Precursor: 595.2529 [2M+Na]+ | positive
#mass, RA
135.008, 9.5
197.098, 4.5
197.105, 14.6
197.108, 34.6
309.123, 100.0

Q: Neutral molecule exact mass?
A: 286.1317
Q: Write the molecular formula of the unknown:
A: C16H18N2O3
Q: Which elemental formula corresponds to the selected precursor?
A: C32H36N4NaO6+
Q: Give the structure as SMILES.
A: Cc1cccc2[nH]cc(CCNC(=O)C3CC3C(=O)O)c12
Q: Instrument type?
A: Bruker timsTOF Pro 2
Q: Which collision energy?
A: 40 eV
Q: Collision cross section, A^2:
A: 224.1
